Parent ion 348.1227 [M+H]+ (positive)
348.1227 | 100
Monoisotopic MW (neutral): 347.1158. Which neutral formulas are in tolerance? C11H15F2N7O4 (+0.2 ppm), C21H17NO4 (-1.0 ppm), C15H18N5O3P (+2.0 ppm), C11H23FNO8P (+2.6 ppm); 39 CHNOPSFCl formulas within 5 ppm. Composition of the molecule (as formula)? C21H17NO4. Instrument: Orbitrap ID-X. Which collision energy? NCE 20.
